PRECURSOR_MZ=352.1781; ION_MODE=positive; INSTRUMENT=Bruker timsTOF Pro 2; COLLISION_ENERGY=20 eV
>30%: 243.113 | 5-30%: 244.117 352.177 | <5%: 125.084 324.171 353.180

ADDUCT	[M+H]+
FORMULA	C19H21N5O2
SMILES	C(#N)c1ccccc1OCC(=O)N1CCCC1Cn1cc(C2CC2)nn1
